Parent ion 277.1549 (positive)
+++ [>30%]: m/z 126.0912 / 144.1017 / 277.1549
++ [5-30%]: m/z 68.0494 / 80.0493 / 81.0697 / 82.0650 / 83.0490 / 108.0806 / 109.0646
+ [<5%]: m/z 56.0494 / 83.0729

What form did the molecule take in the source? [M+H]+. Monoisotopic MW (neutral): 276.1474. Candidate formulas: C15H20N2O3 (+0.8 ppm), C10H21ClN6O (+3.9 ppm), C9H21N6O2P (+4.6 ppm); 6 CHNOPSFCl formulas within 5 ppm. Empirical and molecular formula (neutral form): C15H20N2O3. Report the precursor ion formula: C15H21N2O3+. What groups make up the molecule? carboxylic acid, urea, benzene ring, piperidine. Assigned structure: Cc1cccc(NC(=O)N2CCCC(CC(=O)O)C2)c1. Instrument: Orbitrap ID-X, MSn scans merged into one pseudo-MS2. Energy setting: merged NCE 15/20/40/60.
